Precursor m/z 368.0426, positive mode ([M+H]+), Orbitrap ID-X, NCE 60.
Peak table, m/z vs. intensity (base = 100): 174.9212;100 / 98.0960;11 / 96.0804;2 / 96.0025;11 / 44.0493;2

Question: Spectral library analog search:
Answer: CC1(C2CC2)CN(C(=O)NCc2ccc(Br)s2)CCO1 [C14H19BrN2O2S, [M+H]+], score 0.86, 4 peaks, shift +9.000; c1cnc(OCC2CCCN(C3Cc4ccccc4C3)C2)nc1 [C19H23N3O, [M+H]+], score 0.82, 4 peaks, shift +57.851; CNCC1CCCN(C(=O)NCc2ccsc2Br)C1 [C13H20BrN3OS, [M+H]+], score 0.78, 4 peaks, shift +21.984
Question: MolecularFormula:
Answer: C15H18BrN3OS
Question: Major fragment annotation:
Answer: 174.9212 C5H4BrS+; 98.0960 C6H12N+; 96.0025 C5H4S+
Question: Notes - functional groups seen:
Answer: tertiary amine, piperidine, thiophene, pyrimidine, aryl bromide
Question: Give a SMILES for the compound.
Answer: Brc1ccc(CN2CCCC(COc3ncccn3)C2)s1
